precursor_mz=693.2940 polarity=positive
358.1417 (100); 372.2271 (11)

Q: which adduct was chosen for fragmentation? [2M+Na]+
neutral_monoisotopic_mass: 335.1521
Neutral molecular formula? C21H21NO3
Annotate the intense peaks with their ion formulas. 358.1417 C21H21NNaO3+
Instrument: Bruker timsTOF Pro 2
Collision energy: 20 eV
Collision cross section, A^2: 274.2
